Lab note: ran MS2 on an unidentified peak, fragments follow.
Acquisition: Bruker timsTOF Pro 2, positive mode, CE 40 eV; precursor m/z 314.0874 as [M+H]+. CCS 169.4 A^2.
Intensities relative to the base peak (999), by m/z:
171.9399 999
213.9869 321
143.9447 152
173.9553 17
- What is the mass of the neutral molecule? 313.0790
- Elemental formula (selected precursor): C13H21BrN3O+
- Major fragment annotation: 213.9869 C8H9BrNO+; 171.9399 C5H3BrNO+; 143.9447 C4H3BrN+
- Which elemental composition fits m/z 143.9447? C4H3BrN+
- Seeing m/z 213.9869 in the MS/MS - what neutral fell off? C5H12N2
- Which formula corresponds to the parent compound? C13H20BrN3O
- Sum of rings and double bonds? 5
- Which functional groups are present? amide; secondary amine; piperazine; aryl bromide
- Resolved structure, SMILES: O=C(c1cc(Br)cn1C(C)C)N1CCNCC1C
